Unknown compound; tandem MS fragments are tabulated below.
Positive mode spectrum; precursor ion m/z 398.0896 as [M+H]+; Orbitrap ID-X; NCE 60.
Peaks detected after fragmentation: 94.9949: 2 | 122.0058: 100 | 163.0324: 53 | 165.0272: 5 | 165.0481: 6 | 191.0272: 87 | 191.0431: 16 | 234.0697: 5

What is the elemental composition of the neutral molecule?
C16H14F3N5O2S
Give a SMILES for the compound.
Cn1nc(-c2cccs2)cc1C(=O)NCCn1nc(C(F)(F)F)ccc1=O
